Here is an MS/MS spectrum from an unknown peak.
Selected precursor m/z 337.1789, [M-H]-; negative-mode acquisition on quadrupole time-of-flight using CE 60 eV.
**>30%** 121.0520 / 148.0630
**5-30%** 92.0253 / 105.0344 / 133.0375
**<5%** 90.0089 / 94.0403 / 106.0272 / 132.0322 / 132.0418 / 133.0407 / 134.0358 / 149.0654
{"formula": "C18H22N6O", "smiles": "Cn1ncc2c(NCc3ccccc3CN3CCC(O)C3)ncnc21"}
